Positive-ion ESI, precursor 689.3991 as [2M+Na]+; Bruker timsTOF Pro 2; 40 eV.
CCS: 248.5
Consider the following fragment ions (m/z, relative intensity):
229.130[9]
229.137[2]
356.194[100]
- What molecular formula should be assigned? C18H27N3O3
- Top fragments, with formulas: 356.194 C18H27N3NaO3+, 229.130 C12H18N2NaO+
- Detected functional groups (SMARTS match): methoxy, aniline nitrogen, urea, benzene ring, pyrrolidine
- Name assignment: 3-{[1-(3-methoxyphenyl)pyrrolidin-3-yl]methyl}-1-[(oxolan-2-yl)methyl]urea
- Write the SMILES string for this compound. c1ccc(OC)cc1N1CCC(CNC(=O)NCC2CCCO2)C1
